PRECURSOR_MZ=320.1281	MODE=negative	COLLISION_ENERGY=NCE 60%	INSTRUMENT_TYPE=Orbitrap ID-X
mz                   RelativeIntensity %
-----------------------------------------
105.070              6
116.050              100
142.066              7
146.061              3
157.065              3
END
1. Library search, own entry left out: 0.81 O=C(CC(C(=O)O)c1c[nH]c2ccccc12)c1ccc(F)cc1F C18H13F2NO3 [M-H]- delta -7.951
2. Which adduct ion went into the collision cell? [M-H]-
3. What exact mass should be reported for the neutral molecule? 321.1365
4. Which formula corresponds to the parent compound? C20H19NO3
5. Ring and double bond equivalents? 12
6. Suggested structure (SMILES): Cc1ccc(C(=O)CC(C(=O)O)c2c[nH]c3ccccc23)c(C)c1
7. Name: Auxinole
